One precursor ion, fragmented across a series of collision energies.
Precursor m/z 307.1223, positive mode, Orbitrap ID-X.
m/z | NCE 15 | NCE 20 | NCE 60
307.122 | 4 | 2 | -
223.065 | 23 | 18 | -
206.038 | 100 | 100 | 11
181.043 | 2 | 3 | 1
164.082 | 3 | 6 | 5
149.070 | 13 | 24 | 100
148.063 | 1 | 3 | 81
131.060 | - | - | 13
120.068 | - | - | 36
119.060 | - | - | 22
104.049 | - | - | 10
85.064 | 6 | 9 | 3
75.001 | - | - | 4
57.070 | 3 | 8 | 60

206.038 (C9H8N3OS+) dominates at low energy and 149.070 (C8H9N2O+) at high energy.
What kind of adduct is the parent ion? [M+H]+. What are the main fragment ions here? 223.065 C9H11N4OS+, 206.038 C9H8N3OS+, 149.070 C8H9N2O+, 148.063 C8H8N2O+, 131.060 C8H7N2+, 120.068 C7H8N2+, 119.060 C7H7N2+, 104.049 C7H6N+. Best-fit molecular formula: C14H18N4O2S. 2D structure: Cc1cc(C)n(NC(=S)NC(=O)CC(C)C)c(=O)c1C#N. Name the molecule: N-(3-cyano-4,6-dimethyl-2-oxo-1(2H)-pyridinyl)-N'-(3-methylbutanoyl)thiourea.
